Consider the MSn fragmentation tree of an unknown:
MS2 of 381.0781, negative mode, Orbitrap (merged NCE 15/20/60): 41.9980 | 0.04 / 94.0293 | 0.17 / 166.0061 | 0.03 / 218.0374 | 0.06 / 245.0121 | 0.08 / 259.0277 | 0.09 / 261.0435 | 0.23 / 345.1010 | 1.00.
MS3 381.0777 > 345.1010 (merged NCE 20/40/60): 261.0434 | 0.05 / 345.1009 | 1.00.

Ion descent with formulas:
C18H19Cl2N2O3- -(ClH)-> C18H18ClN2O3-
Question: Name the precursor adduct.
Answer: [M+Cl]-
Question: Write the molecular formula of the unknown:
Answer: C18H19ClN2O3
Question: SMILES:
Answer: Cc1ccc(Cl)cc1NC(=O)c1ccc(OC2CCOCC2)nc1
